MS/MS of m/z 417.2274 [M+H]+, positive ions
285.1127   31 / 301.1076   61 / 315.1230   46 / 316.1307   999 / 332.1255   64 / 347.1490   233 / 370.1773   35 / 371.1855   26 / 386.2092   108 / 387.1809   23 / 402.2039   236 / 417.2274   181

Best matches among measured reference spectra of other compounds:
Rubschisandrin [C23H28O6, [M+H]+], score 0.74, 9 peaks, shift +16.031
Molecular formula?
C24H32O6
Which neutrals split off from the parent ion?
CH3 (a methyl radical) to 402.2039
Based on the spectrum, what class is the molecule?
Hydrolyzable tannins
What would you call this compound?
schisandrin A
Structure, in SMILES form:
COc1cc2c(c(OC)c1OC)-c1c(cc(OC)c(OC)c1OC)CC(C)C(C)C2
Occurs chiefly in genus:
Schisandra
Instrument:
Orbitrap ID-X
Collision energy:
NCE 30
